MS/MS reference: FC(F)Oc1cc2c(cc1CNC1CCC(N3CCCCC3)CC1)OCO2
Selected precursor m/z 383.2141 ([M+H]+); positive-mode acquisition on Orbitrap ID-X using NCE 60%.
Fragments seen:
# Product m/z|I(rel)|annotation
95.0491|5|C6H7O+
97.0448|12|
135.0441|8|C8H7O2+
151.0390|90|C8H7O3+
153.0346|57|C8H6FO2+
201.0359|100|C9H7F2O3+
